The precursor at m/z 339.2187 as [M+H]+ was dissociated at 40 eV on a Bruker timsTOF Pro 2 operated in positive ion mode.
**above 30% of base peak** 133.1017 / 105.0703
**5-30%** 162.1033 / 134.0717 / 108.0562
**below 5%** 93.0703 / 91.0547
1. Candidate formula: C20H26N4O
2. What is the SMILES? Cc1ccc(C(C)(C)C(=O)NC2CCCN(c3ncccn3)C2)cc1
3. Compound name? 2-methyl-2-(4-methylphenyl)-N-[1-(pyrimidin-2-yl)piperidin-3-yl]propanamide
